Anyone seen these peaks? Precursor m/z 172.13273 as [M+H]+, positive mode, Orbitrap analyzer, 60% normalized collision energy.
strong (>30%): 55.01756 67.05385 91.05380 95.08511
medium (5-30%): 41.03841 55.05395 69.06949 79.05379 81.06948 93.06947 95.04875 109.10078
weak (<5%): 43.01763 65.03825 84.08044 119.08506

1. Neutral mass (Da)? 171.1259
2. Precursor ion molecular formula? C9H18NO2+
3. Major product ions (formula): 95.08511 C7H11+; 67.05385 C5H7+; 55.01756 C3H3O+
4. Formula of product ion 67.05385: C5H7+
5. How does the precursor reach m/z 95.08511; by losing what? C2H7NO2
6. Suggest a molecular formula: C9H17NO2
7. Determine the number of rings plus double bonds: 2
8. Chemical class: Amino acids, peptides, and analogues
9. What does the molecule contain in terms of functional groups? carboxylic acid, primary amine
10. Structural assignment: NCC1(CC(=O)O)CCCCC1
11. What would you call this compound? gabapentin
